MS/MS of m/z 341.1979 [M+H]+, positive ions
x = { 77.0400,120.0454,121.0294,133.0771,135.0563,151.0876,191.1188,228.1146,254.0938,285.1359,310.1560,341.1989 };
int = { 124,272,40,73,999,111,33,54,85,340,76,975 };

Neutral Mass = 340.1899
Formula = C19H24N4O2
Fragments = 310.1560 C18H20N3O2+, 285.1359 C15H17N4O2+, 254.0938 C14H12N3O2+, 151.0876 C8H11N2O+, 135.0563 C7H7N2O+, 133.0771 C8H9N2+, 120.0454 C7H6NO+, 77.0400 C6H5+
Diagnostic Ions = 77.0400 = phenyl
Groups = amide; benzene ring; pyrazole
Smiles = CNC(=O)c1ccc(NC(=O)c2cc(C3CC3)n(C(C)(C)C)n2)cc1
Instrument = Bruker timsTOF Pro 2
Collision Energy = stepped 20/40/60 eV
Ccs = 196.3
